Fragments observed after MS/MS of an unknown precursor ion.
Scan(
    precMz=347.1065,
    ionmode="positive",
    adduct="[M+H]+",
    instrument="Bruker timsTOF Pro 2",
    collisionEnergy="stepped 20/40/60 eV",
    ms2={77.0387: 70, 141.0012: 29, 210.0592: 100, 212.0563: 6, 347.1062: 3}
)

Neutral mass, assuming [M+H]+: 347.1065 - 1.0073 = 346.0992 Da.
Formula: C17H18N2O4S, +1.4 ppm, RDBE 10 (one of 94 candidates at 10 ppm).
Observed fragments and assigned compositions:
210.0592 C10H12NO2S+, loss of C7H7NO2
141.0012 C6H5O2S+, loss of C11H14N2O2
77.0387 C6H5+, loss of C11H14N2O4S; phenyl
Structural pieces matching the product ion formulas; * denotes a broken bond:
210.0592 *C1CCCN1S(=O)(=O)c1ccccc1
141.0012 *S(=O)(=O)c1ccccc1
77.0387 *c1ccccc1
What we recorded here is (2S)-1-(benzenesulfonyl)-N-(2-hydroxyphenyl)pyrrolidine-2-carboxamide, with formula C17H18N2O4S and SMILES O=C(Nc1ccccc1O)C1CCCN1S(=O)(=O)c1ccccc1.
